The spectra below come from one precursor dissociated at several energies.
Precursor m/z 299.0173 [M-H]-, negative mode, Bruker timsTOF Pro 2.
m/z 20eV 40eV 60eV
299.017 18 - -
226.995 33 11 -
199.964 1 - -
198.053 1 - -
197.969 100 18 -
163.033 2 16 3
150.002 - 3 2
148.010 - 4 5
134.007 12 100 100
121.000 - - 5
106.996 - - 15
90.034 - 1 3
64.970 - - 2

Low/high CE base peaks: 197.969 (C7H4NO2S2-) / 134.007 (C7H4NS-).
Q: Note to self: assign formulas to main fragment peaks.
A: 226.995 C8H7N2O2S2-, 197.969 C7H4NO2S2-, 134.007 C7H4NS-
Q: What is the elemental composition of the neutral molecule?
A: C11H12N2O4S2
Q: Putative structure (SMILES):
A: CC(C(=O)O)N(C)S(=O)(=O)c1ccc2ncsc2c1
